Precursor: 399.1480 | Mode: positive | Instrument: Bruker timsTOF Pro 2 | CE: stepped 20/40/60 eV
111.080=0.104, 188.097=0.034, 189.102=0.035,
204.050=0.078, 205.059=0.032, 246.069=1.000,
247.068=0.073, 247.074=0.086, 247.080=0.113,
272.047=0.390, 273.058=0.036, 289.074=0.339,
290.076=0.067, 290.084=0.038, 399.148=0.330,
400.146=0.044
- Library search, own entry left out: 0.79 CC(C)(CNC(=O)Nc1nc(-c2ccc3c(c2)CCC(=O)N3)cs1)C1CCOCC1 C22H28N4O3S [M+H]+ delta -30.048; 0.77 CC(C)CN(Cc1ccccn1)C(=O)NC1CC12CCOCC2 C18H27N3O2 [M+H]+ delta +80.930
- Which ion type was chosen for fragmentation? [M+H-CH3OH]+
- Which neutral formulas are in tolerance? C21H26N4O4S (-1.3 ppm), C20H30O8S (+1.9 ppm), C24H25F3N2S (-4.9 ppm), C11H24ClF5N8O2 (+8.9 ppm); 182 CHNOPSFCl formulas within 10 ppm
- Molecular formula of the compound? C21H26N4O4S
- Precursor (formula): C20H23N4O3S+
- Fragmentation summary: 289.074 C13H13N4O2S+, 272.047 C13H10N3O2S+, 246.069 C12H12N3OS+, 111.080 C7H11O+
- Give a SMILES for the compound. COC1(C(C)NC(=O)Nc2nc(-c3ccc4c(c3)CCC(=O)N4)cs2)CCOCC1
- What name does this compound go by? 1-[1-(4-methoxyoxan-4-yl)ethyl]-3-[4-(2-oxo-1,2,3,4-tetrahydroquinolin-6-yl)-1,3-thiazol-2-yl]urea
